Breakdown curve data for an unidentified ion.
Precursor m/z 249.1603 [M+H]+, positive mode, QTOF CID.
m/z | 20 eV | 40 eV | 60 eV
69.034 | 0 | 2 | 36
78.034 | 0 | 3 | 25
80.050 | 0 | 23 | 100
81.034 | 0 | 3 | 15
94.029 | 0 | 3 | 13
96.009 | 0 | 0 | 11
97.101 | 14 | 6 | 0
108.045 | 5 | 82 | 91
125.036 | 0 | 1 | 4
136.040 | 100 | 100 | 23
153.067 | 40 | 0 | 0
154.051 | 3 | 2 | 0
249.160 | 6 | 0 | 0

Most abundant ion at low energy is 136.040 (C7H6NO2+); at high energy it is 80.050 (C5H6N+).
fragments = 153.067 C7H9N2O2+, 136.040 C7H6NO2+, 108.045 C6H6NO+, 97.101 C7H13+, 96.009 C4H2NO2+, 94.029 C5H4NO+, 81.034 C5H5O+, 80.050 C5H6N+
formula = C14H20N2O2
smiles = CC(NC(=O)c1ncoc1C1CC1)C1CCCC1
